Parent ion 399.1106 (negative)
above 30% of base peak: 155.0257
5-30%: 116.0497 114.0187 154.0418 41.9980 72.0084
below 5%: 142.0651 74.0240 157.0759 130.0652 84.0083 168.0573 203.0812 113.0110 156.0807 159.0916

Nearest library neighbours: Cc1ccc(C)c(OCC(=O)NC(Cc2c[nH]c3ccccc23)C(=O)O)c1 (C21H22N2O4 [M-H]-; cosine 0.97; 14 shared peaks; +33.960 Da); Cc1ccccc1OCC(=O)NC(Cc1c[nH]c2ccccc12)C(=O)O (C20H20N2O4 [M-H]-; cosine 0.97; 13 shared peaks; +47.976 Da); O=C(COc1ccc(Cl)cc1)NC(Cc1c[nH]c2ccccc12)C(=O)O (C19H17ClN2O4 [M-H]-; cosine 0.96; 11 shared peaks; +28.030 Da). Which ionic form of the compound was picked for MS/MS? [M-H]-. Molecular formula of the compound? C21H21ClN2O4. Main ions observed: 157.0759 C10H9N2-, 154.0418 C8H9ClN-, 142.0651 C10H8N-, 116.0497 C8H6N-, 114.0187 C4H4NO3-, 74.0240 C2H4NO2-, 72.0084 C2H2NO2-, 41.9980 CNO-. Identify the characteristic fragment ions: 74.0240 = glycinate, 41.9980 = cyanate. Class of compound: Organic acids and derivatives / Carboxylic acids and derivatives. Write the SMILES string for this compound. Cc1cc(OCC(=O)NC(Cc2c[nH]c3ccccc23)C(=O)O)cc(C)c1Cl. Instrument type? Orbitrap ID-X. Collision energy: 60% (normalized).
